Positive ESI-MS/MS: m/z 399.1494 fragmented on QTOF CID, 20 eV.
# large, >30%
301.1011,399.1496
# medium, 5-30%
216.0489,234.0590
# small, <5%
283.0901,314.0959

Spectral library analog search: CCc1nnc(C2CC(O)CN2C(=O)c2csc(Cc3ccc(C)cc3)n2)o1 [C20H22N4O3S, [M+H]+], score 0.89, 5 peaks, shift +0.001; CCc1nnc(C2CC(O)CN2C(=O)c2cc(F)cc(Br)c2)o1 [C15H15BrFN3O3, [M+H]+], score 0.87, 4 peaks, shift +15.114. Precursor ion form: [M+H]+. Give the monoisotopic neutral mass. 398.1413. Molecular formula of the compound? C20H22N4O3S. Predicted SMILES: CCc1nnc(C2CC(O)CN2C(=O)c2csc(CCc3ccccc3)n2)o1.
